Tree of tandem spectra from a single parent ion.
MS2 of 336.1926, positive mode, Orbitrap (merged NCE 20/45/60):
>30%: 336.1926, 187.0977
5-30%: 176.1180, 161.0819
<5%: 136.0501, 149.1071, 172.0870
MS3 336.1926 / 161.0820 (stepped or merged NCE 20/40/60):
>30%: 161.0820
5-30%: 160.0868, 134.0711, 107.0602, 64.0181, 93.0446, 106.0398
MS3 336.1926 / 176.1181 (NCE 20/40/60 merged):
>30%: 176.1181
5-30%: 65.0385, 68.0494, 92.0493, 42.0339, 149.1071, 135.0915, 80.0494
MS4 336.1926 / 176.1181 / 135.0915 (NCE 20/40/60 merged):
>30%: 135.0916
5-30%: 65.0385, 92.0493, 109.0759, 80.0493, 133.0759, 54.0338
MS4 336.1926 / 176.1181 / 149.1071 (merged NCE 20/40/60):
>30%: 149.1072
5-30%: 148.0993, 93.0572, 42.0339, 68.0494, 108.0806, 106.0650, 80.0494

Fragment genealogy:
C18H22N7+, minus C10H13N3 gives C8H9N4+
C18H22N7+, minus C8H8N4 gives C10H14N3+, minus C2H3N gives C8H11N2+
C18H22N7+, minus C8H8N4 gives C10H14N3+, minus CHN gives C9H13N2+
Question: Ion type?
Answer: [M+H]+
Question: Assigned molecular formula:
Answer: C18H21N7
Question: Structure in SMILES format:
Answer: Cc1nc(C2CC2)cc(N2CCN(c3nccn4nccc34)CC2)n1
